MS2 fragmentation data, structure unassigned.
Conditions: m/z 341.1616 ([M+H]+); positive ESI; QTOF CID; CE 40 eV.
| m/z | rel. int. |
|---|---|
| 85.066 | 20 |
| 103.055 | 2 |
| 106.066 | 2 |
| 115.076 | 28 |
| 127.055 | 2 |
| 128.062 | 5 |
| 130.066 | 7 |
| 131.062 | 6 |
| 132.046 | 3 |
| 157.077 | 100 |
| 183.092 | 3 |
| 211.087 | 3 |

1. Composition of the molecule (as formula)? C18H20N4O3
2. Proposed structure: COC1(c2noc(C(c3ccccc3)n3cccn3)n2)CCOCC1
